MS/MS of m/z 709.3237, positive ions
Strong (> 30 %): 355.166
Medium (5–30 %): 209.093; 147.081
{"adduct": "[2M+H]+", "neutral_mass": "354.1580", "formula": "C20H22N2O4", "precursor_ion": "C40H45N4O8+", "fragments": "355.166 C20H23N2O4+; 209.093 C10H13N2O3+; 147.081 C10H11O+", "smiles": "COC(=O)c1cccc(CNC(=O)NC2CC(C)Oc3ccccc32)c1", "name": "methyl 3-[({[(2R,4R)-2-methyl-3,4-dihydro-2H-1-benzopyran-4-yl]carbamoyl}amino)methyl]benzoate", "instrument": "Bruker timsTOF Pro 2", "collision_energy": "20 eV", "ccs": "252.2"}
